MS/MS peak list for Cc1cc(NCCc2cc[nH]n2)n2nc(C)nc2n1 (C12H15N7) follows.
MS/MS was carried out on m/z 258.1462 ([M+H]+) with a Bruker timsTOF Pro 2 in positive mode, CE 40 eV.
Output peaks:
DOMINANT (>30%) | 95.061 [C5H7N2+] 164.094 [C7H10N5+] 176.094 [C8H10N5+]
INTERMEDIATE (5-30%) | 68.051 108.056 [C5H6N3+] 109.064 [C5H7N3+] 123.067 148.075 [C7H8N4+] 258.147 [C12H16N7+]
MINOR (<5%) | 69.046 [C3H5N2+] 82.041 147.067 [C7H7N4+]
